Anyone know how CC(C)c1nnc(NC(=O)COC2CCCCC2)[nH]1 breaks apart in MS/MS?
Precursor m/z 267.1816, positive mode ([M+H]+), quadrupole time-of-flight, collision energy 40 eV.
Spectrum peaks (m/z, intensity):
intense (> 30 %): [127.0987, 139.0988, 137.0830, 167.0936]
moderate (5–30 %): [185.1040, 110.0721, 85.0520, 112.0749, 83.0866]
faint (≤ 5 %): [111.0678, 124.0752, 125.0467, 97.0519, 152.0697]
Ion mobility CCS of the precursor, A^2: 172.4
